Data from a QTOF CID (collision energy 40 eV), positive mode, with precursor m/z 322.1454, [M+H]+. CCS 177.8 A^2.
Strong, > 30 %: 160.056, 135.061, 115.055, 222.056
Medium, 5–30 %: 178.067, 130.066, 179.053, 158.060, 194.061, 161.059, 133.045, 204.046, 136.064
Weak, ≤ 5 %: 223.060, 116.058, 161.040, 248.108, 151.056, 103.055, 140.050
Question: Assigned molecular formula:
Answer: C17H20FNO4
Question: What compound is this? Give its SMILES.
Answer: COC1(CC(=O)N2CCc3cc(F)c(C(=O)O)cc3C2)CCC1
Question: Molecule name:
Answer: 6-fluoro-2-[2-(1-methoxycyclobutyl)acetyl]-1,2,3,4-tetrahydroisoquinoline-7-carboxylic acid
